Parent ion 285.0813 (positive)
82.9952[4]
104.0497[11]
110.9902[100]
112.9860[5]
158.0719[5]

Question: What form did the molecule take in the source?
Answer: [M+H]+
Question: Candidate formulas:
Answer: C14H12N4OS (+3.0 ppm), C13H17ClN2OS (-3.5 ppm), C11H22ClO2PS (-9.3 ppm), C6H11ClF2N8O (+9.8 ppm); 41 CHNOPSFCl formulas within 10 ppm
Question: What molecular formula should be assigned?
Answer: C14H12N4OS
Question: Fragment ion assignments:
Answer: 158.0719 C9H8N3+, 110.9902 C5H3OS+, 82.9952 C4H3S+
Question: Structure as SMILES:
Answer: O=C(NCc1nc(-c2ccccc2)n[nH]1)c1cccs1
Question: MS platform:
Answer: Bruker timsTOF Pro 2
Question: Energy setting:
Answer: 40 eV
Question: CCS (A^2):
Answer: 165.8
